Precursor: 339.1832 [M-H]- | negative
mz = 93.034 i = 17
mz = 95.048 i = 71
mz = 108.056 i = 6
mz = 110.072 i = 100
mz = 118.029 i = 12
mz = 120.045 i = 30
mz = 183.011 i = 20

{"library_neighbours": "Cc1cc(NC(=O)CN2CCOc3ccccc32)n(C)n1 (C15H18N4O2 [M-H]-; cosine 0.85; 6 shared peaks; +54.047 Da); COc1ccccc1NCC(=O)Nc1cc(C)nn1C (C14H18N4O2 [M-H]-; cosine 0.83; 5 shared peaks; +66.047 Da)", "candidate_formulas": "C12H24N10S (-0.4 ppm), C10H26FN8O2P (+1.3 ppm), C19H24N4O2 (+1.6 ppm), C15H32O6S (-4.4 ppm); 18 CHNOPSFCl formulas within 5 ppm", "formula": "C19H24N4O2", "smiles": "Cc1cc(NC(=O)NC2CC3(CCCC3)Oc3ccccc32)n(C)n1", "name": "1-{3,4-dihydrospiro[1-benzopyran-2,1'-cyclopentan]-4-yl}-3-(1,3-dimethyl-1H-pyrazol-5-yl)urea", "instrument": "Orbitrap ID-X", "collision_energy": "60% (normalized)"}
